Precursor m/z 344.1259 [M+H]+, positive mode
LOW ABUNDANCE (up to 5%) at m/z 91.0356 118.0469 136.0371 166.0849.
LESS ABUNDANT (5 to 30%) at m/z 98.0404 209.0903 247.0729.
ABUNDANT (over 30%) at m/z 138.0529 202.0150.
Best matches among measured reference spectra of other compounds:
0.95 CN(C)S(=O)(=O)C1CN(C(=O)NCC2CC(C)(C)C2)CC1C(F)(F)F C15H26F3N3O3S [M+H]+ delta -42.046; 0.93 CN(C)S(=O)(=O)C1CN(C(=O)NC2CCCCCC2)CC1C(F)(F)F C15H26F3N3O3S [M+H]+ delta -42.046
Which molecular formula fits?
C12H20F3N3O3S
Notes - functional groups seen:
sulfonamide; urea; pyrrolidine; trifluoromethyl
Best-matching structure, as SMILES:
CN(C)S(=O)(=O)C1CN(C(=O)NC2CCC2)CC1C(F)(F)F
MS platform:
Bruker timsTOF Pro 2
Energy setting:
40 eV
Collision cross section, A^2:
170.1
